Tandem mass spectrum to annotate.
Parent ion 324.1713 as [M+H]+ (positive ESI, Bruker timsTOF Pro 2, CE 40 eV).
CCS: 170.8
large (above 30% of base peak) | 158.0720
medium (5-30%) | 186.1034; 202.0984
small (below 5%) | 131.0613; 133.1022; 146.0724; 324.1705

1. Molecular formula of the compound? C19H21N3O2
2. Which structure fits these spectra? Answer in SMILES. c1cc(OCC(O)Cn2nccc2-c2cccnc2)c(C)cc1C
